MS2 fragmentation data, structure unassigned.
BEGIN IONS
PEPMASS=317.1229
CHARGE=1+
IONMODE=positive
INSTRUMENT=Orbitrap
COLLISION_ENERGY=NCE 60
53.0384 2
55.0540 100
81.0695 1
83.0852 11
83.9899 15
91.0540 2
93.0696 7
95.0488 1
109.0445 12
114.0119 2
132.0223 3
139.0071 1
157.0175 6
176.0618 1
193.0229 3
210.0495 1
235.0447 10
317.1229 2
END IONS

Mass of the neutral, [M+H]+ basis: 317.1229 - 1.0073 = 316.1156 Da
Against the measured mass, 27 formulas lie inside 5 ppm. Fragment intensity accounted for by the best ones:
C16H17FN4S -0.5 ppm, 95%
C14H19F2N2O2P +1.3 ppm, 87%
C13H18F2N4OS -4.2 ppm, 94%
Result: C16H17FN4S (-0.5 ppm, RDBE 10). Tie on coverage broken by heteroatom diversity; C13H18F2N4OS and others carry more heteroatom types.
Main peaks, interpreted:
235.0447 C10H8FN4S+, loss of C6H10
109.0445 C7H6F+, loss of C9H12N4S; fluorobenzyl
93.0696 C7H9+, loss of C9H9FN4S
83.0852 C6H11+, loss of C10H7FN4S
55.0540 C4H7+, loss of C12H11FN4S
Substructures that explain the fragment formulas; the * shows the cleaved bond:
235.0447 *c1nn2c(Cc3ccc(F)cc3)nnc2s1
109.0445 *Cc1ccc(F)cc1
93.0696 *Cc1ccc(*)cc1
83.0852 *C1CCCCC1
Conclusion: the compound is Fc1ccc(Cc2nnc3sc(C4CCCCC4)nn23)cc1, formula C16H17FN4S.
